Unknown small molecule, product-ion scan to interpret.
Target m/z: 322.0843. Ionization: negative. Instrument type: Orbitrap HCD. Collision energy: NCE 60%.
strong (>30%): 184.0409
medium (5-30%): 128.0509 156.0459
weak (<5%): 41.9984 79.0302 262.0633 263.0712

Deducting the [M-H]- adduct from the precursor gives 322.0843 + 1.0073 = 323.0916 Da.
Formula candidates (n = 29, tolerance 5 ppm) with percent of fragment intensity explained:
C14H14FN3O5 -0.5 ppm, 100%
C10H13N9O2S +0.9 ppm, 100%
C15H18NO5P -2.1 ppm, 96%
C16H18ClNO4 -2.7 ppm, 94%
C17H13N3O4 +3.0 ppm, 100%
Candidate C17H13N3O4 preferred (+3.0 ppm, RDBE 13); candidates such as C14H14FN3O5 achieve the same coverage only with more heteroatom kinds.
Fragment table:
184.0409 C11H6NO2-, loss of C6H6N2O2
156.0459 C10H6NO-, loss of C7H6N2O3
128.0509 C9H6N-, loss of C8H6N2O4
79.0302 C4H3N2-, loss of C13H9NO4
Fragment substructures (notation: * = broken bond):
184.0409 *Oc1ccc(NC(*)=O)c2ccccc12
156.0459 *Nc1ccc(O*)c2ccccc12
79.0302 *c1ccnnc1
The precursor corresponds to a C17H13N3O4 species with structure O=C(O)COc1ccc(NC(=O)c2ccnnc2)c2ccccc12.
